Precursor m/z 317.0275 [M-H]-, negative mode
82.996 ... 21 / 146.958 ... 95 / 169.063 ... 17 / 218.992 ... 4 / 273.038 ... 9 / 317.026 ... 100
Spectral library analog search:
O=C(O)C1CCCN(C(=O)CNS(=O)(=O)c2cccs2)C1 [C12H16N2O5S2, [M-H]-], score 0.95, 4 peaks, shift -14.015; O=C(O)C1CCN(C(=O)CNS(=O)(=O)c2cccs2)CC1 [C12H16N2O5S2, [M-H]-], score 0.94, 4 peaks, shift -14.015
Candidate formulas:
C11H14N2O5S2 (+1.1 ppm), C13H15ClO5S (+6.0 ppm), C10H11ClN4O6 (-6.1 ppm); 91 CHNOPSFCl formulas within 10 ppm
Suggest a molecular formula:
C11H14N2O5S2
Can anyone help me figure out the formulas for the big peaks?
169.063 C7H9N2O3-, 146.958 C4H3O2S2-, 82.996 C4H3S-
What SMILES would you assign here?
O=C(CNS(=O)(=O)c1cccs1)NC1CC(C(=O)O)C1
Can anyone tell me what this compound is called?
(1s,3s)-3-[2-(thiophene-2-sulfonamido)acetamido]cyclobutane-1-carboxylic acid
Instrument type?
Bruker timsTOF Pro 2
Which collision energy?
20 eV
CCS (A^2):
171.1
